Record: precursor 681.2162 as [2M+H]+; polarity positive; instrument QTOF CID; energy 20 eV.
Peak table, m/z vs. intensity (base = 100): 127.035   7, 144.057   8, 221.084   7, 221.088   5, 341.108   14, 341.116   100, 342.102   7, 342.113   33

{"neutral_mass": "340.1057", "formula": "C16H18F2N2O2S", "precursor_ion": "C32H37F4N4O4S2+", "fragments": "127.035 C7H5F2+", "rdbe": "8", "smiles": "CNS(=O)(=O)c1cccc(C(C)NCc2ccc(F)c(F)c2)c1"}
